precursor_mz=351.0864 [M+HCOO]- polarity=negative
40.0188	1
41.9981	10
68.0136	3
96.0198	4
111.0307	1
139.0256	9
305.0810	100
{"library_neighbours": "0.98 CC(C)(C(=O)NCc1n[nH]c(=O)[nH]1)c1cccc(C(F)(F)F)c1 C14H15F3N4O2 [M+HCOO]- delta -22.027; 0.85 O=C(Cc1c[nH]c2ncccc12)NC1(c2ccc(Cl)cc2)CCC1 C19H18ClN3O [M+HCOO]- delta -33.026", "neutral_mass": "306.0884", "formula": "C14H15ClN4O2", "precursor_ion": "C15H16ClN4O4-", "fragments": "305.0810 C14H14ClN4O2-; 139.0256 C4H3N4O2-; 96.0198 C3H2N3O-; 41.9981 CNO-", "neutral_losses": "CH2O2 (formic acid from the adduct) to 305.0810", "diagnostic_ions": "41.9981 = cyanate", "smiles": "C1CC(C(=O)NCc2n[nH]c(=O)[nH]2)(c2cccc(Cl)c2)C1", "instrument": "Orbitrap ID-X", "collision_energy": "NCE 15/20/60 merged"}
